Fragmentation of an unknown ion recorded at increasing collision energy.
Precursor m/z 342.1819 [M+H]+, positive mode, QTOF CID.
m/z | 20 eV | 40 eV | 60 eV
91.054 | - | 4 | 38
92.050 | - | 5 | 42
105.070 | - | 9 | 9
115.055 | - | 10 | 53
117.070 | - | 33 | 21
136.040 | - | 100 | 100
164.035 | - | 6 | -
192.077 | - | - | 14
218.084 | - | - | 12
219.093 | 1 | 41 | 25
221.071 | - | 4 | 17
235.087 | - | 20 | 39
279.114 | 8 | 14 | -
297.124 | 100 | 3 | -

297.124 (C17H17N2O3+) dominates at low energy and 136.040 (C7H6NO2+) at high energy.
{"formula": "C19H23N3O3", "smiles": "COC(=O)c1cccc(C(=O)NCC(c2ccc(C)cc2)N(C)C)n1"}
